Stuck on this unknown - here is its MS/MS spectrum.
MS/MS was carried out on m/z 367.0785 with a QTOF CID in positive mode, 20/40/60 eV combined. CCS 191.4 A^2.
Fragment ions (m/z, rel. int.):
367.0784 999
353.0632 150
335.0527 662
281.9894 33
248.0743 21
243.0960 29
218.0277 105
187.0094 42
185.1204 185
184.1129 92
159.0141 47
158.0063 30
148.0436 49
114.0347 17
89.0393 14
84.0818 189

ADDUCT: [M+H]+
FORMULA: C16H18N2O4S2
SMILES: COC(=O)c1nc(-c2ccc(S(=O)(=O)N3CCCCC3)cc2)cs1
